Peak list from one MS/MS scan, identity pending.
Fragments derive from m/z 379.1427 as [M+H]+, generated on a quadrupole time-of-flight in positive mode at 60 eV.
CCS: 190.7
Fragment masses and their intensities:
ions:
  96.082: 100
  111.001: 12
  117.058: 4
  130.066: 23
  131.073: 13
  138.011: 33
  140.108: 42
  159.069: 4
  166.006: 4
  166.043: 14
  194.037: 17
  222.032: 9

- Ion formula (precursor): C19H24ClN2O4+
- Formula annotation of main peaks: 194.037 C10H9ClNO+, 140.108 C8H14NO+, 138.011 C7H5ClN+, 130.066 C9H8N+, 96.082 C6H10N+
- From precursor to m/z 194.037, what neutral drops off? C9H15NO3
- Which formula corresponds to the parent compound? C19H23ClN2O4
- Which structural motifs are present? carboxylic acid; amide; lactam; benzene ring; piperidine; aryl chloride
- What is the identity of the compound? 3-{1-[1-(4-chlorophenyl)-2-oxopyrrolidine-3-carbonyl]piperidin-3-yl}propanoic acid
- Predicted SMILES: O=C(O)CCC1CCCN(C(=O)C2CCN(c3ccc(Cl)cc3)C2=O)C1
